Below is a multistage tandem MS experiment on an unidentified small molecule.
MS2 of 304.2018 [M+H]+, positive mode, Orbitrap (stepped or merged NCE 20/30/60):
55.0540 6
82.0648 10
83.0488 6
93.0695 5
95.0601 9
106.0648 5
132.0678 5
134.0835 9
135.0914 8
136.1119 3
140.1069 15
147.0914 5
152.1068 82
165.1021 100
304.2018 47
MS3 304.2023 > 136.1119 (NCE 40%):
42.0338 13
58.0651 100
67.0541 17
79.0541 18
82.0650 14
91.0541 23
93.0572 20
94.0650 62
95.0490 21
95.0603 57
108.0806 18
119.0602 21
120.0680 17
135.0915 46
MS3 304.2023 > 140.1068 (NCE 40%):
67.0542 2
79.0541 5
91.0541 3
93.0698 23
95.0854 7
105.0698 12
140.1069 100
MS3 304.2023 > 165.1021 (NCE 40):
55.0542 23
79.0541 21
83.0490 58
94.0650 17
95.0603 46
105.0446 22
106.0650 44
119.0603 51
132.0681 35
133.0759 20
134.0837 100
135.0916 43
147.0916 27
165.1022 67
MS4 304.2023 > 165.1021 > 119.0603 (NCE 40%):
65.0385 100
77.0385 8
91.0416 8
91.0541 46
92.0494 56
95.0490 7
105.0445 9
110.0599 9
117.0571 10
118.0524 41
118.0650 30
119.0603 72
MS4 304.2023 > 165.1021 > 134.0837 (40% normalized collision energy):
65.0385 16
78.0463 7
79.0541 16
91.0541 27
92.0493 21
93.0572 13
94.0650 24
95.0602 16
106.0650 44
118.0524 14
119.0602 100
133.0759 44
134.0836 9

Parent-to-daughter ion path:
C17H26N3O2+ -(C8H12N2O2)-> C9H14N+
C17H26N3O2+ -(C9H12N2O)-> C8H14NO+
C17H26N3O2+ -(C8H13NO)-> C9H13N2O+ -(C2H6O)-> C7H7N2+
C17H26N3O2+ -(C8H13NO)-> C9H13N2O+ -(CH3O)-> C8H10N2+
Top-ranked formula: C17H25N3O2. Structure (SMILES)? c1cc(C2OCCC2CN2CC3CC4CC3C2C4O)n(C)n1.
